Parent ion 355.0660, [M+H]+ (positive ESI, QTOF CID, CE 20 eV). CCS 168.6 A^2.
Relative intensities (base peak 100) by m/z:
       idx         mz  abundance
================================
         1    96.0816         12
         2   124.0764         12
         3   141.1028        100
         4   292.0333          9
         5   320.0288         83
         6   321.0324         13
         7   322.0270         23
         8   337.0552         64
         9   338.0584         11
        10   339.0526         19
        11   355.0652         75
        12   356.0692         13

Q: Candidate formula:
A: C15H19BrN2O3
Q: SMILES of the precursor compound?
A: NC(=O)CC1(O)CCCN(C(=O)Cc2cccc(Br)c2)C1
